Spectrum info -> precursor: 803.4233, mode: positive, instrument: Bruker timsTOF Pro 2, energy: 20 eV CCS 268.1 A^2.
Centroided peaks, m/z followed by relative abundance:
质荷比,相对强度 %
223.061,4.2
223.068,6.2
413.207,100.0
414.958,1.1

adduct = [2M+Na]+
formula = C22H26N6O
smiles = CCC1CN(C)c2ccccc2CN1C(=O)Nc1ccnn1Cc1ccccn1
